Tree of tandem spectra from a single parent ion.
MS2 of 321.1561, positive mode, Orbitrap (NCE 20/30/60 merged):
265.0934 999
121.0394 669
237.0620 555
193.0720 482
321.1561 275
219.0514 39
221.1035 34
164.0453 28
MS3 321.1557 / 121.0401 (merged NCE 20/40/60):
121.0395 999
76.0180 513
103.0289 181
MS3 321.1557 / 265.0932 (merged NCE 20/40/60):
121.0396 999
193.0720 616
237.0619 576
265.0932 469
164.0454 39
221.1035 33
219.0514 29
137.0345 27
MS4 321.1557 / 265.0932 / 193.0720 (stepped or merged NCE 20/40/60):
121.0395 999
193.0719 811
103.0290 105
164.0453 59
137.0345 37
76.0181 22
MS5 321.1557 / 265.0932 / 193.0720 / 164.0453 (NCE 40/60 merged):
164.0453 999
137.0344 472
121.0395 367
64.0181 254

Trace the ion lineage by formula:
C15H21N4O4+, minus C4H8 gives C11H13N4O4+, minus C3H4O2 gives C8H9N4O2+, minus CH3N gives C7H6N3O2+
1. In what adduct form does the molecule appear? [M+H]+
2. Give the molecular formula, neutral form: C15H20N4O4
3. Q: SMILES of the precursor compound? c1(-c2ccc(OCC)nc2)noc(CNC(=O)OC(C)(C)C)n1
